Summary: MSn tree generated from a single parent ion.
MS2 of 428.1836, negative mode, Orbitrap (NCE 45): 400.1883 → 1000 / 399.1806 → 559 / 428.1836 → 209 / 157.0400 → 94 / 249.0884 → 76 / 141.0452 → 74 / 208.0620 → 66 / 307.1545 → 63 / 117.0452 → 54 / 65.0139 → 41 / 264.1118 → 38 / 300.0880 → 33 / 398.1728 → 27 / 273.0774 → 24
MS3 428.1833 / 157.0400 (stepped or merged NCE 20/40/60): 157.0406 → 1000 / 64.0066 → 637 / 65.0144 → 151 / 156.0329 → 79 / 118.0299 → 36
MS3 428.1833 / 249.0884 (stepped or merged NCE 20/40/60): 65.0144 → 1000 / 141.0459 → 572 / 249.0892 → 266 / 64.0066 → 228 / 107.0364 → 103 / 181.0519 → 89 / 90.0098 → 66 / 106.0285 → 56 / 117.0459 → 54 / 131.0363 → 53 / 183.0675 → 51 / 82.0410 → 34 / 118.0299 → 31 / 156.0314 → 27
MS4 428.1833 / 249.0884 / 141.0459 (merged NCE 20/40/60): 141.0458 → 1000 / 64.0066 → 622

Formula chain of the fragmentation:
C23H22N7O2-, minus C10H13NO2 gives C13H9N6-
Which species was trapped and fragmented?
[M-H]-
Formula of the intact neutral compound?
C23H23N7O2
Give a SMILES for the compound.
CN1CCN(c2nc(Nc3ccc4c(c3)OCO4)c3cnn(-c4ccccc4)c3n2)CC1
